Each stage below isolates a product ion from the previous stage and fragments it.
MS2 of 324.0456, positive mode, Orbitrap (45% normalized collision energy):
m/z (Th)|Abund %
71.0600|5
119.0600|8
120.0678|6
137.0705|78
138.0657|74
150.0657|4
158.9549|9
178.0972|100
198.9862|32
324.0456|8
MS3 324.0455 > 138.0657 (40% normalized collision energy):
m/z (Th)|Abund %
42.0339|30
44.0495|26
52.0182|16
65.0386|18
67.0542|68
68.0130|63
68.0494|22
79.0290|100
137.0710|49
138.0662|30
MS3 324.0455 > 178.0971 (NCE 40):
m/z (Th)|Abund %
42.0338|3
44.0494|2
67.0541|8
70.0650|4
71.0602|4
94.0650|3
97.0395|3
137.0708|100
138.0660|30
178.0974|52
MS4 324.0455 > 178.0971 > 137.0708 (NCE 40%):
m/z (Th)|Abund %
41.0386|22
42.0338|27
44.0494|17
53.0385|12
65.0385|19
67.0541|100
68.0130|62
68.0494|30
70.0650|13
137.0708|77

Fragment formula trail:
C12H15BrN5O+ -(C6H7BrN2)-> C6H8N3O+
C12H15BrN5O+ -(C3H3BrN2)-> C9H12N3O+ -(C2H3N)-> C7H9N2O+
Ion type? [M+H]+
Candidate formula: C12H14BrN5O
Structure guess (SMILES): C(C1CN(c2cc(OC)ncn2)C1)n1cc(Br)cn1
